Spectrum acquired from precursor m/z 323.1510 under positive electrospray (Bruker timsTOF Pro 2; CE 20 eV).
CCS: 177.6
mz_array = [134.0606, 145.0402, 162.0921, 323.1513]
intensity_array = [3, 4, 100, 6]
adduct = [M+H]+
neutral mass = 322.1430
candidate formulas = C11H18N10S (+0.2 ppm), C11H23F4N2O2P (+1.2 ppm), C18H18N4O2 (+2.3 ppm), C16H17F3N4 (+9.9 ppm); 39 CHNOPSFCl formulas within 10 ppm
formula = C18H18N4O2
fragments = 162.0921 C10H12NO+, 145.0402 C8H5N2O+, 134.0606 C8H8NO+
smiles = O=C(NC1CCCOC1c1ccncc1)c1cccc2cn[nH]c12
name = N-[(2R,3S)-2-(pyridin-4-yl)oxan-3-yl]-1H-indazole-7-carboxamide
